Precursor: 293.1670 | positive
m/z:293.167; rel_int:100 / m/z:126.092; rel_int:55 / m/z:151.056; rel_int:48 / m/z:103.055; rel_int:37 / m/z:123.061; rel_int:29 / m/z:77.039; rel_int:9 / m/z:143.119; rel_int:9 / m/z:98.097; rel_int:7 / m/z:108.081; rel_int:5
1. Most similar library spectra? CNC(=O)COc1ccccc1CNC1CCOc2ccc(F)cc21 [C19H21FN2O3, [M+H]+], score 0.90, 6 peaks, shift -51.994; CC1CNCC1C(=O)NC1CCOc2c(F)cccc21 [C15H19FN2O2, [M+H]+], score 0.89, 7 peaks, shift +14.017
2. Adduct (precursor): [M+H]+
3. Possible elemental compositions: C17H25O2P (+1.7 ppm), C16H21FN2O2 (+3.5 ppm), C11H19F3N6 (-8.9 ppm); 17 CHNOPSFCl formulas within 10 ppm
4. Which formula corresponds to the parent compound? C16H21FN2O2
5. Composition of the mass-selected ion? C16H22FN2O2+
6. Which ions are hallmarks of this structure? 77.039 = phenyl
7. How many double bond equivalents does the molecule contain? 7
8. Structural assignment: CN1CCC(C(=O)NC2CCOc3c(F)cccc32)CC1
9. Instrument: Bruker timsTOF Pro 2
10. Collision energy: stepped 20/40/60 eV
11. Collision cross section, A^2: 172.9
